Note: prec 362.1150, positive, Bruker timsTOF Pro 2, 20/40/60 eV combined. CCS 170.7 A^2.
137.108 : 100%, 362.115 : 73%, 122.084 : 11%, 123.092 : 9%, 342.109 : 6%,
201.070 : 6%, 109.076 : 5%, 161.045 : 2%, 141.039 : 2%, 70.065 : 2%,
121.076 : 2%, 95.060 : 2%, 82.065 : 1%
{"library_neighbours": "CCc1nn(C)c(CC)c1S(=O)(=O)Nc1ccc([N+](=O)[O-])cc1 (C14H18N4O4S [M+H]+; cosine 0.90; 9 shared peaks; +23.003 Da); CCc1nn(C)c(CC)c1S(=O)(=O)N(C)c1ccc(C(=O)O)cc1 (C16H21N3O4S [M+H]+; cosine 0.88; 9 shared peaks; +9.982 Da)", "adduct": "[M+H]+", "candidate_formulas": "C15H18F3N3O2S (+1.5 ppm), C16H17FN5O2P (-7.4 ppm), C11H23NO10S (+9.6 ppm); 101 CHNOPSFCl formulas within 10 ppm", "formula": "C15H18F3N3O2S", "fragments": "342.109 C15H18F2N3O2S+, 201.070 C8H13N2O2S+, 137.108 C8H13N2+, 123.092 C7H11N2+, 122.084 C7H10N2+, 109.076 C6H9N2+", "groups": "aniline nitrogen, sulfonamide, benzene ring, pyrazole, trifluoromethyl", "smiles": "CCc1nn(C)c(CC)c1S(=O)(=O)Nc1ccccc1C(F)(F)F"}
